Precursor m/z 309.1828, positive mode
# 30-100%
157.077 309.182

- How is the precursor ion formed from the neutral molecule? [M+H]+
- Candidate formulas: C17H20N6 (+1.9 ppm), C11H25ClN6O2 (+9.0 ppm), C14H24N6S (-9.1 ppm); 24 CHNOPSFCl formulas within 10 ppm
- Formula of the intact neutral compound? C17H20N6
- Annotated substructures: secondary amine, benzene ring, pyrazole
- What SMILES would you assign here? Cc1nc2n(n1)CC(NCc1ccc(-n3cccn3)cc1)CC2
- Instrument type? Bruker timsTOF Pro 2
- Which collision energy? 20 eV
- Collision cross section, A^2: 164.7
